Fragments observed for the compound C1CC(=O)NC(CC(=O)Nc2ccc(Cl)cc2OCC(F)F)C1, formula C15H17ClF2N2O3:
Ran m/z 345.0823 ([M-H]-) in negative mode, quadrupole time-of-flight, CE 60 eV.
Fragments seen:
|m/e|int|annotation|
|:---|:---|:---|
|111.0007|100|C6H4Cl-|
|130.0296|5|C8H4NO-|
|132.0095|16|C7H2NO2-|
|138.0105|3|C7H5ClN-|
|140.9979|16||
|142.0059|12|C6H5ClNO-|
|166.0076|3||
|167.9862|40|C7H3ClNO2-|
CCS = 177.7
